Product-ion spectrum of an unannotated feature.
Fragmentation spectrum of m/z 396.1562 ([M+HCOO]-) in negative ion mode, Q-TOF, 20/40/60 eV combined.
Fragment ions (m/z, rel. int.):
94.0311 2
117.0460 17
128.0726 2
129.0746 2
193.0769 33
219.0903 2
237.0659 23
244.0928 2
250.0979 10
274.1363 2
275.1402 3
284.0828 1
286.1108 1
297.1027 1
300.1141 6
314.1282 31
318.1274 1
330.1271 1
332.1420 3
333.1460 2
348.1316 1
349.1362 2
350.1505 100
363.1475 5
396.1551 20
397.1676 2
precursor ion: C21H22N3O5-
fragments: 350.1505 C20H20N3O3-, 314.1282 C20H16N3O-, 250.0979 C15H12N3O-, 193.0769 C13H9N2-, 117.0460 C7H5N2-
neutral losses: CH2O2 (formic acid from the adduct) to 350.1505
formula: C20H21N3O3
rdbe: 12
smiles: OC1(CO)CCCN(C(=O)c2ccc(-n3cnc4ccccc43)cc2)C1
